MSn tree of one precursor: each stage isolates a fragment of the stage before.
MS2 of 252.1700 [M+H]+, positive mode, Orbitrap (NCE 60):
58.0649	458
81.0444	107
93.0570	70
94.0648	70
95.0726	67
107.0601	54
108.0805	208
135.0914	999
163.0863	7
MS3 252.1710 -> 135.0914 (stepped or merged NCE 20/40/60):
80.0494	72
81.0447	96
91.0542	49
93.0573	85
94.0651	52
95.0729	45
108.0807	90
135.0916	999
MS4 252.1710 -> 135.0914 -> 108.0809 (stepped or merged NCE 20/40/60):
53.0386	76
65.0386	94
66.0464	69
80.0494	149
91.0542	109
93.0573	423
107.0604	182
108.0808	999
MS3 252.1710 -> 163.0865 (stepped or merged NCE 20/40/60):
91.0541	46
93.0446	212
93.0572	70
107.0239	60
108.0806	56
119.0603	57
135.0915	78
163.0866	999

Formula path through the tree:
C13H22N3O2+ -(C5H11NO2)-> C8H11N2+ -(CHN)-> C7H10N+
C13H22N3O2+ -(C4H11NO)-> C9H11N2O+
FORMULA: C13H21N3O2
SMILES: C1C(C)Cc2cn[nH]c2C1C(=O)N(C)CCOC
